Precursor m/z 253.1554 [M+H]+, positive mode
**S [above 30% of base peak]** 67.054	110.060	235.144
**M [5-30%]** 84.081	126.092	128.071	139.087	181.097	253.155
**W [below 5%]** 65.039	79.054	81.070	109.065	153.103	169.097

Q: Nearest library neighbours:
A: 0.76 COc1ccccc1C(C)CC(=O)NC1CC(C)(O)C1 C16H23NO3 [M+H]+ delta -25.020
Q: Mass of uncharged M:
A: 252.1474
Q: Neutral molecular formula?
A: C13H20N2O3
Q: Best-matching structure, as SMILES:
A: O=C(O)C(CNC(=O)N1CC2CC1C2)C1CCC1
Q: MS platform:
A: Bruker timsTOF Pro 2
Q: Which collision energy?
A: 20/40/60 eV combined
Q: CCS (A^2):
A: 159.0
